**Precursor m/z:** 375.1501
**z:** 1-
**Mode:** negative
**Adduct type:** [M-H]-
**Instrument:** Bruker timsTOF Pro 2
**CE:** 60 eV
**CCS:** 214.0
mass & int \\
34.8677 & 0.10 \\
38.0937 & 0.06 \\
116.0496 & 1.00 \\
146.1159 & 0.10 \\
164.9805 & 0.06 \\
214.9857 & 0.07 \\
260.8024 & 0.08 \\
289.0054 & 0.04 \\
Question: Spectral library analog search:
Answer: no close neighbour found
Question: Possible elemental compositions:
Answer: C18H24N4O3S (+1.2 ppm), C12H30Cl2N6OS (-1.4 ppm), C11H21FN10O2S (+5.3 ppm), C17H29Cl2F3O (+7.0 ppm); 97 CHNOPSFCl formulas within 10 ppm
Question: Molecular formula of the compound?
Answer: C18H24N4O3S
Question: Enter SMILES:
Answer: CCS(=O)(=O)N1CCC(CNC(=O)c2ccnn2-c2ccccc2)CC1
Question: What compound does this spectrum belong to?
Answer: N-{[1-(ethanesulfonyl)piperidin-4-yl]methyl}-1-phenyl-1H-pyrazole-5-carboxamide
